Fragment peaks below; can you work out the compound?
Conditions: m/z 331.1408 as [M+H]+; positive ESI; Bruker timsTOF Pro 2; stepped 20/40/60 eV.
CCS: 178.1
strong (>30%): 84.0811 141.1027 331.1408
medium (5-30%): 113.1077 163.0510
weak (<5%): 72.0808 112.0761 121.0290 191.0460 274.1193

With [M+H]+ as the ion type, we get M = 331.1408 - 1.0073 = 330.1335.
55 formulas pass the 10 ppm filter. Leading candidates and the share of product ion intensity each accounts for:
C16H18N4O4 +2.2 ppm, 100%
C11H19ClN8O2 +4.8 ppm, 100%
C10H19N8O3P +5.3 ppm, 100%
Parsimony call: C16H18N4O4 (+2.2 ppm, RDBE 10) beats C11H19ClN8O2, which covers the fragments equally but needs more heteroatom kinds.
Candidate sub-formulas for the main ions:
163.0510 C8H7N2O2+, loss of C8H12N2O2
141.1027 C7H13N2O+, loss of C9H6N2O3
113.1077 C6H13N2+, loss of C10H6N2O4
112.0761 C6H10NO+, loss of C10H9N3O3
84.0811 C5H10N+, loss of C11H9N3O4
Possible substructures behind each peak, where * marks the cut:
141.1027 *CNC1C(=O)NCC1(C)C
112.0761 *C1C(=O)NCC1(C)C
The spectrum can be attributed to 3-({[3-(1,3-dioxaindan-5-yl)-1,2,4-oxadiazol-5-yl]methyl}amino)-4,4-dimethylpyrrolidin-2-one, C16H18N4O4, O1COc2cc(-c3noc(CNC4C(=O)NCC4(C)C)n3)ccc21.
